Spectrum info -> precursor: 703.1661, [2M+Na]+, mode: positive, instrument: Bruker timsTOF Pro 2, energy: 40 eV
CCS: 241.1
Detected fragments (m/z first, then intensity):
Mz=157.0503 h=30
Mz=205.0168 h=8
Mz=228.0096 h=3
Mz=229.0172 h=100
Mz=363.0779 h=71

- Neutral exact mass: 340.0882
- Molecular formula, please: C18H16N2O3S
- Propose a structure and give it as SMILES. NC(=O)c1ccc(CS(=O)Cc2coc(-c3ccccc3)n2)cc1
